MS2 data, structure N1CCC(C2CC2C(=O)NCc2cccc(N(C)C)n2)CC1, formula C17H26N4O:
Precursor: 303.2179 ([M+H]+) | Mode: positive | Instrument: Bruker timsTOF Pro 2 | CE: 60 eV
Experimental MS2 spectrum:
abundant (>30%): 77.040 [C6H5+]	82.066 [C5H8N+]	94.066 [C6H8N+]	106.066 [C7H8N+]	120.069 [C7H8N2+]	135.093 [C8H11N2+]. less abundant (5-30%): 93.071 [C7H9+]	108.081 [C7H10N+].
